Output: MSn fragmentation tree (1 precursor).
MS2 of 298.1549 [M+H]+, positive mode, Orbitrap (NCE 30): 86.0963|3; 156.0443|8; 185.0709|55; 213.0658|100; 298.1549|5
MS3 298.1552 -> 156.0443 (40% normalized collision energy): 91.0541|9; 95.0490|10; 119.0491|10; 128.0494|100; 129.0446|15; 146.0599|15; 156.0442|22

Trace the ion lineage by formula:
C17H20N3O2+ -(C7H14N2O)-> C10H6NO+
- Elemental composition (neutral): C17H19N3O2
- Deduced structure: CN(CC1CC1)C(=O)Cn1ccc(-c2ccccc2)nc1=O
